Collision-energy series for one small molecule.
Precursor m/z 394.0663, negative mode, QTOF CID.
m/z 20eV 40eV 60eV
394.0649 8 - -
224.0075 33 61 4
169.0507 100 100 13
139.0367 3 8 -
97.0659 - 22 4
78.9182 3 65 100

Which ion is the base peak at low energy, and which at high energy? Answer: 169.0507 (C8H9O4-) and 78.9182 (Br-), respectively.
adduct	[M-H]-
formula	C18H22BrNO4
smiles	CC1(C)CN(C(=O)C2(CC(=O)O)CCOCC2)c2cc(Br)ccc21
